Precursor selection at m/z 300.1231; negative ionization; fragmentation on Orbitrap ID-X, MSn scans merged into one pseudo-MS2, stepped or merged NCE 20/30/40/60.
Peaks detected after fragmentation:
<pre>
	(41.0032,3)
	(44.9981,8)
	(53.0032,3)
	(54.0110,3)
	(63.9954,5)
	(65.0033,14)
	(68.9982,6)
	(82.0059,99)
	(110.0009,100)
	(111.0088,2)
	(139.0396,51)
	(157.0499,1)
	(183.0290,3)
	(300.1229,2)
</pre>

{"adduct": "[M-H]-", "formula": "C17H19NO4", "fragments": "139.0396 C7H7O3-; 110.0009 C5H2O3-; 82.0059 C4H2O2-; 65.0033 C4HO-; 63.9954 C4O-", "rdbe": "9", "smiles": "CCOc1coc(C(=O)NCCCc2ccccc2)cc1=O"}
